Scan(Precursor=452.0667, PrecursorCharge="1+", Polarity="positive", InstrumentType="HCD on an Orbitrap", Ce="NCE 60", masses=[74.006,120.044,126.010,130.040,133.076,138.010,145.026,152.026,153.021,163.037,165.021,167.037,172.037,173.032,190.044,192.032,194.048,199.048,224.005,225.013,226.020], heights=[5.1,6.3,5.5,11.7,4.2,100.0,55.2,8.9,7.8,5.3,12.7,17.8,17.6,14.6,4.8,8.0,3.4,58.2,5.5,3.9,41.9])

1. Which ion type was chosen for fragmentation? [M+H]+
2. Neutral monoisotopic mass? 451.0594
3. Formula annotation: C18H13ClF3N7S
4. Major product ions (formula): 226.020 C9H9ClN3S+, 224.005 C9H7ClN3S+, 194.048 C9H9ClN3+, 192.032 C9H7ClN3+, 190.044 C9H8N3S+, 145.026 C7H4F3+, 130.040 C7H4N3+
5. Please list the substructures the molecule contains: thioether, benzene ring, trifluoromethyl, aryl chloride
6. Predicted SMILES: Cn1c(SCc2nnnn2-c2ccc(C(F)(F)F)cc2)nnc1-c1ccccc1Cl
